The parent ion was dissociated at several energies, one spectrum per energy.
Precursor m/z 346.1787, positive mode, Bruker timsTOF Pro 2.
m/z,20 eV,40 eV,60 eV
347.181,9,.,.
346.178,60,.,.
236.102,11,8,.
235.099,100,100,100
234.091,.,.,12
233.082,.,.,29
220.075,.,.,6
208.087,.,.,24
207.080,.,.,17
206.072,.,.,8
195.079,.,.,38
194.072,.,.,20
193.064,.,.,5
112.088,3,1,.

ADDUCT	[M+H]+
FRAGMENTS	235.099 C14H11N4+; 234.091 C14H10N4+; 233.082 C14H9N4+; 208.087 C13H10N3+; 207.080 C13H9N3+; 195.079 C12H9N3+; 194.072 C12H8N3+
FORMULA	C19H19N7
SMILES	CCn1cnnc1CCNc1cc(C)c(C#N)c2nc3ccccc3n12
